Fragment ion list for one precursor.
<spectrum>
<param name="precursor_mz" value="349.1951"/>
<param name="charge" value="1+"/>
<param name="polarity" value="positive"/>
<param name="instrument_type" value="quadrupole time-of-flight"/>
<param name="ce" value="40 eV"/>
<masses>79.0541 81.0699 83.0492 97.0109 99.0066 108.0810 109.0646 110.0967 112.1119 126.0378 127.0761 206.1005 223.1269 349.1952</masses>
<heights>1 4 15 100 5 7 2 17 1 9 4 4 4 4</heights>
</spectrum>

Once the [M+H]+ adduct is accounted for, M = 349.1951 - 1.0073 = 348.1878 Da.
With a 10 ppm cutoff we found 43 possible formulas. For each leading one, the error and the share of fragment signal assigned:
C16H29FN2O3S -1.3 ppm, 95%
C19H28N2O2S +1.9 ppm, 97%
C12H25FN8OS +6.4 ppm, 97%
C16H32N2O2S2 -7.7 ppm, 93%
Parsimony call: C19H28N2O2S (+1.9 ppm, RDBE 7) beats C12H25FN8OS, which covers the fragments equally but needs more heteroatom kinds.
With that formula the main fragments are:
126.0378 C6H8NS+, loss of C13H21NO2
110.0967 C7H12N+, loss of C12H17NO2S
108.0810 C7H10N+, loss of C12H19NO2S
97.0109 C5H5S+, loss of C14H24N2O2
83.0492 C5H7O+, loss of C14H22N2OS
Here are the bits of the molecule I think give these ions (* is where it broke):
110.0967 *C1CC12CCNCC2
108.0810 *C1CC12CCNCC2
97.0109 *Cc1ccsc1
83.0492 *CC1CCOC1
Spectrum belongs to N-{6-azaspiro[2.5]octan-1-yl}-3-(oxolan-3-yl)-N-[(thiophen-3-yl)methyl]propanamide (C19H28N2O2S); structure given as C1OCCC1CCC(=O)N(Cc1ccsc1)C1CC12CCNCC2.
